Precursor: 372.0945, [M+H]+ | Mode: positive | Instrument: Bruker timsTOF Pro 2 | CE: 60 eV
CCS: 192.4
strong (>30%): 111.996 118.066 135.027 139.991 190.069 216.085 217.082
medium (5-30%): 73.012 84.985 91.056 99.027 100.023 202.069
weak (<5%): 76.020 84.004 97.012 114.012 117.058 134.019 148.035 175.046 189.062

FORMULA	C19H18ClN3OS
SMILES	Cc1ccc(-c2nc(C)c(C(C)NC(=O)c3ccncc3Cl)s2)cc1
